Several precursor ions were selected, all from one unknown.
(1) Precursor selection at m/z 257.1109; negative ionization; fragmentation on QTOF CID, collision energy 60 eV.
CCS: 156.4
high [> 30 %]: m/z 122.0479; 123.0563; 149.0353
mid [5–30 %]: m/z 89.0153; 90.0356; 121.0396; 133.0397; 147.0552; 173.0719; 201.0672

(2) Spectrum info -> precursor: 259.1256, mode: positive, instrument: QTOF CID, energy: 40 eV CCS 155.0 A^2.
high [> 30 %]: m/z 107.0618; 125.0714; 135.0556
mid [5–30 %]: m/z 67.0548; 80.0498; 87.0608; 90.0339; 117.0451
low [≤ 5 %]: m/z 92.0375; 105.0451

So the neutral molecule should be 258.1182 from 257.1109 as [M-H]-, 258.1183 from 259.1256 as [M+H]+.
1. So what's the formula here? C12H16F2N2O2
2. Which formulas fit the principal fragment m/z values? from the [M+H]+ precursor, 135.0556 C7H7N2O+, 125.0714 C6H9N2O+, 117.0451 C7H5N2+, 87.0608 C5H8F+, 80.0498 C5H6N+
3. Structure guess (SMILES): Cc1ccc(NC(=O)C(C)(C)CC(F)F)c(O)n1
4. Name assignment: 4,4-difluoro-N-(2-hydroxy-6-methylpyridin-3-yl)-2,2-dimethylbutanamide
